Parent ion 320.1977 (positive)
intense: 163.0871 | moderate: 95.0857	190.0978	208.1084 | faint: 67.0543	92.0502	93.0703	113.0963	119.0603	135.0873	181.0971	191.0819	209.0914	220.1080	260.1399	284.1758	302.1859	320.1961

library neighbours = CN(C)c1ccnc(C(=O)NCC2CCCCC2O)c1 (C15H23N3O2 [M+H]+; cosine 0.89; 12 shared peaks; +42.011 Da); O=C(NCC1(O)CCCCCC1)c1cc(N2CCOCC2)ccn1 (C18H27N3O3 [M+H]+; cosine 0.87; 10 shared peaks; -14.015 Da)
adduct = [M+H]+
candidate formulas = C17H25N3O3 (+2.6 ppm), C16H30ClNO3 (-3.1 ppm), C15H27F2N3S (+3.3 ppm), C12H23F2N7O (-8.7 ppm), C22H25NO (-10.0 ppm); 17 CHNOPSFCl formulas within 10 ppm
formula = C17H25N3O3
precursor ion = C17H26N3O3+
smiles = c1(N2CCOCC2)ccnc(C(=O)NCC2(C)CCCCO2)c1
instrument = Bruker timsTOF Pro 2
collision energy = 40 eV
ccs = 181.9
